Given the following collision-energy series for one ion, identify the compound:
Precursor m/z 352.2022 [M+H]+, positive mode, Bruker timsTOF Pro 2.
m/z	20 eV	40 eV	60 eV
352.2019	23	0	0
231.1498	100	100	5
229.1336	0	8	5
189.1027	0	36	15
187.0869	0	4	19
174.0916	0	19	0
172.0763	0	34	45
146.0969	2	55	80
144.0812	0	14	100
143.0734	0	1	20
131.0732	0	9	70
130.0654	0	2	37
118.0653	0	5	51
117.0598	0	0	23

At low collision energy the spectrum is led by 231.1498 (C14H19N2O+); at high energy, 144.0812 (C10H10N+) takes over.
Question: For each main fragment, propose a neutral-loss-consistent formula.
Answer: 231.1498 C14H19N2O+, 189.1027 C11H13N2O+, 187.0869 C11H11N2O+, 174.0916 C11H12NO+, 172.0763 C11H10NO+, 146.0969 C10H12N+, 144.0812 C10H10N+, 143.0734 C10H9N+
Question: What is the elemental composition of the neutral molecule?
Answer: C21H25N3O2
Question: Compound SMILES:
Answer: CC(C)NC(=O)c1cccc2c1CCCN2CC(=O)Nc1ccccc1
Question: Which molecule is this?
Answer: 1-[(phenylcarbamoyl)methyl]-N-(propan-2-yl)-1,2,3,4-tetrahydroquinoline-5-carboxamide
